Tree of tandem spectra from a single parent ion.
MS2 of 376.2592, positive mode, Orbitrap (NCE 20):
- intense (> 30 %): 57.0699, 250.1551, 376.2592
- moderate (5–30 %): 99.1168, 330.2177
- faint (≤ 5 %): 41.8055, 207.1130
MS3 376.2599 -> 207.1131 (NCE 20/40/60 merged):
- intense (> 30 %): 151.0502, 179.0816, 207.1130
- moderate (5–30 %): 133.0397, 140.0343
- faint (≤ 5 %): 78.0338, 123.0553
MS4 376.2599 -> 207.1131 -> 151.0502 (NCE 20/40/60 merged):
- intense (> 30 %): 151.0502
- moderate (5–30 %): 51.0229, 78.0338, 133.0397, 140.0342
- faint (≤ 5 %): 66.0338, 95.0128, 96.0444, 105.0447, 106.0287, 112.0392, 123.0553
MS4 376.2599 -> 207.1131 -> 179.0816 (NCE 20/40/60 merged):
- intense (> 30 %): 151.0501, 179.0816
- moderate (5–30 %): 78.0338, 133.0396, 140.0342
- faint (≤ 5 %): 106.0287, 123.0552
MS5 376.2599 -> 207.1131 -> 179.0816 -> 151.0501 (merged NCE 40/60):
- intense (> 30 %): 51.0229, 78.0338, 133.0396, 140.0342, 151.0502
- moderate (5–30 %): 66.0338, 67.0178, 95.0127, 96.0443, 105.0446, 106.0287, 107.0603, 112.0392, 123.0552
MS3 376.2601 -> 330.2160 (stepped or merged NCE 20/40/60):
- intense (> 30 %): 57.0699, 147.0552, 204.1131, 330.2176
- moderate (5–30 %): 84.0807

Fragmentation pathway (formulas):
C21H34N3O3+ -(C10H19NO)-> C11H15N2O2+ -(C4H8)-> C7H7N2O2+
C21H34N3O3+ -(C10H19NO)-> C11H15N2O2+ -(C2H4)-> C9H11N2O2+ -(C2H4)-> C7H7N2O2+
C21H34N3O3+ -(C2H6O)-> C19H28N3O2+
adduct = [M+H]+
formula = C21H33N3O3
smiles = CCOC(=O)c1ccc(N2CCCN(C(=O)C(C)C(CC)CC)CC2)nc1
